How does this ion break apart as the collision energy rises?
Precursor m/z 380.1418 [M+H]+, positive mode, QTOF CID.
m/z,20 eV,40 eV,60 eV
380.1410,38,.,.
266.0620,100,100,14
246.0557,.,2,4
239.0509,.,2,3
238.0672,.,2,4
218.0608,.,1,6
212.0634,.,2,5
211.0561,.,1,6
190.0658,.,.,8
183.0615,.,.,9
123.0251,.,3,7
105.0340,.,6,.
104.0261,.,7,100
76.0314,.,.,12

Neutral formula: C21H18FN3O3. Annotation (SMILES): c1(C(=O)N2CCNC(=O)CC2)ccccc1-c1ncc(-c2ccccc2F)o1. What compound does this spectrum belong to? 1-{2-[5-(2-fluorophenyl)-1,3-oxazol-2-yl]benzoyl}-1,4-diazepan-5-one.
